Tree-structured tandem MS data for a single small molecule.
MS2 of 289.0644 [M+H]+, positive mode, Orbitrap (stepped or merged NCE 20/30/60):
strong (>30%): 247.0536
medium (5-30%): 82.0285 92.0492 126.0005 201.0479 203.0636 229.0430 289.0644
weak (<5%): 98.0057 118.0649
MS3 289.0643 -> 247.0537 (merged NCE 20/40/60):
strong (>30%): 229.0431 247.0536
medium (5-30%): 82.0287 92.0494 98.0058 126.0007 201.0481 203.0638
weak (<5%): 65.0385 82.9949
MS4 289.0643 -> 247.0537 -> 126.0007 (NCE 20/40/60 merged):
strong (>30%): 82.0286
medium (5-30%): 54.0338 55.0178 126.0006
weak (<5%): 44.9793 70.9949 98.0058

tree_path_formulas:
C14H13N2O3S+ -(C2H2O)-> C12H11N2O2S+ -(C7H7NO)-> C5H4NOS+
Formula	C14H12N2O3S
Smiles	CC(=O)N(c1ccccc1)c1nc(C=CC(=O)O)cs1
